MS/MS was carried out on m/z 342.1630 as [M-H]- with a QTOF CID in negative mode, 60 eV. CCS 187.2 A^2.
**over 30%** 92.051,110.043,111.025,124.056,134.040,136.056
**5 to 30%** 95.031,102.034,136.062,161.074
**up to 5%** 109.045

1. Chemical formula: C19H22FN3O2
2. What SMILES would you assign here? C(=O)(NC(C)c1cc(F)ccc1N1CCOCC1)c1cncc(C)c1
3. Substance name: N-{1-[5-fluoro-2-(morpholin-4-yl)phenyl]ethyl}-5-methylpyridine-3-carboxamide
